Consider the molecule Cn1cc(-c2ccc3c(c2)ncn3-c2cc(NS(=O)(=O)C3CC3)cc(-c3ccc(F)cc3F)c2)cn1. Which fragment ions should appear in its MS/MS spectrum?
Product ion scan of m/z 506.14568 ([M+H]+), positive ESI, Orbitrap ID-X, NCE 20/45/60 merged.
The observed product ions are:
Ion m/z:
401.14447, 506.14512, 374.13362, 302.13613, 355.13513, 258.10978, 400.13683, 354.12721, 488.11038, 373.12583, 216.08809, 198.98243
Abund:
100, 57, 34, 28, 18, 10, 8, 5, 5, 4, 3, 2
annotation:
-, C26H22F2N5O2S+, -, -, -, -, C23H16F2N5+, -, C26H18F2N4O2S+, C22H15F2N4+, -, -
